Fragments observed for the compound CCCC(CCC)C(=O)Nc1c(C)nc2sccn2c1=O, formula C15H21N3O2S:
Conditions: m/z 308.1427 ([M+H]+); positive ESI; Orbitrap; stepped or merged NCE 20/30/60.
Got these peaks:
57.070, 100; 95.060, 8; 99.117, 10; 125.016, 10; 139.032, 23; 182.038, 88; 290.133, 41; 308.143, 32
